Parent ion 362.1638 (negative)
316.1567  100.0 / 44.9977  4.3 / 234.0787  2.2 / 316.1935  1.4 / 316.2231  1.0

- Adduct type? [M+HCOO]-
- Which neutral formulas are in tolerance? C8H22ClF2N9 (+0.4 ppm), C18H24ClN3 (-0.9 ppm), C16H20FN5O (+1.3 ppm), C15H27NO4S (-1.5 ppm); 11 CHNOPSFCl formulas within 5 ppm
- Molecular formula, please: C16H20FN5O
- Formula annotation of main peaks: 316.1567 C16H19FN5O-
- Total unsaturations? 9
- In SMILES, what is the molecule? c1cc(F)ccc1CC(=O)NCc1nnnn1C1CCCCC1
- MS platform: Orbitrap ID-X
- Collision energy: NCE 20
